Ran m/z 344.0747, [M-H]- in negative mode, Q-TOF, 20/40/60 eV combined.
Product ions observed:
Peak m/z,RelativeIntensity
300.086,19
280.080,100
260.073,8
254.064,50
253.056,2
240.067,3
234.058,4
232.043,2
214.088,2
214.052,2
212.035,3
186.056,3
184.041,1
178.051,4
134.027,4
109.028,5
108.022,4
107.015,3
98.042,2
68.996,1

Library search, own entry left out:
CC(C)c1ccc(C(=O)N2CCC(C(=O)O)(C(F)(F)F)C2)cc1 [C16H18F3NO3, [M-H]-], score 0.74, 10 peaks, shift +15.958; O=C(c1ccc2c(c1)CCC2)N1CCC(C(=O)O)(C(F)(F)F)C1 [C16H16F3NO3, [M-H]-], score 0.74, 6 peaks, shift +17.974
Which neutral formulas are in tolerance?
C15H14F3NO5 (-1.2 ppm), C11H21FNO6PS (+2.5 ppm), C8H12ClF4N9 (-6.0 ppm); 89 CHNOPSFCl formulas within 10 ppm
Which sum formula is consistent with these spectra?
C15H14F3NO5
Precursor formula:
C15H13F3NO5-
Compound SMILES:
O=C(c1ccc2c(c1)OCCO2)N1CCC(C(=O)O)(C(F)(F)F)C1
